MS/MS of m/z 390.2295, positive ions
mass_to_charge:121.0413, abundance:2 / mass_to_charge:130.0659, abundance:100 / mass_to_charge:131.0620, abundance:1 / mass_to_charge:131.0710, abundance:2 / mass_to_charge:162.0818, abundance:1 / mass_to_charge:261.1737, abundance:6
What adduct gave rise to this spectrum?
[M+H]+
State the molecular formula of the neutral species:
C23H27N5O
Loss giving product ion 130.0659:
C14H20N4O
Structure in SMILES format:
O=C(c1ccc(NCC2CC2)nc1)N1CCN(Cc2cc3ccccc3[nH]2)CC1
Instrument:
Bruker timsTOF Pro 2
Which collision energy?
40 eV
CCS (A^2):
293.4
